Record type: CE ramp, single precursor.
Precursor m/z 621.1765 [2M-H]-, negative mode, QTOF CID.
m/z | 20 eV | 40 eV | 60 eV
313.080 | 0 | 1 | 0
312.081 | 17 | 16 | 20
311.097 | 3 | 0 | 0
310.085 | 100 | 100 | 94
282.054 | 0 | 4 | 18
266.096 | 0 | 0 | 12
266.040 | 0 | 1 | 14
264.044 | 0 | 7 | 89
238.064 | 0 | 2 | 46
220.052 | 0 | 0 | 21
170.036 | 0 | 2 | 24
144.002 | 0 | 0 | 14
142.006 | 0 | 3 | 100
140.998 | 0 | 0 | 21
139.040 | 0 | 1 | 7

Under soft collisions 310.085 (C15H17ClNO4-) leads; under hard collisions 142.006 (C6H5ClNO-) leads.
- Chemical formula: C15H18ClNO4
- Can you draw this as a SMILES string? CCOc1cc(Cl)ccc1NC(=O)C1CCC(C(=O)O)C1
